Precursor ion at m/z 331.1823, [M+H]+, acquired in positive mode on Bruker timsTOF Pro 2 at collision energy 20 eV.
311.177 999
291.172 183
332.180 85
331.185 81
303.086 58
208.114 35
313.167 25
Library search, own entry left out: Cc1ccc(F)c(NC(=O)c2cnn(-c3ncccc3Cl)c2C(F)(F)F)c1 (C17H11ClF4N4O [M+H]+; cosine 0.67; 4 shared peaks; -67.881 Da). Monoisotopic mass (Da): 330.1755. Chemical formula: C16H24F2N2O3. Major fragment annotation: 311.177 C16H24FN2O3+; 291.172 C16H23N2O3+. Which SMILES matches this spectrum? CC(F)(F)C1(C(=O)N2CCC(C3CCC(C(N)=O)O3)CC2)CC1. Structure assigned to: (2R,5S)-5-{1-[1-(1,1-difluoroethyl)cyclopropanecarbonyl]piperidin-4-yl}oxolane-2-carboxamide.
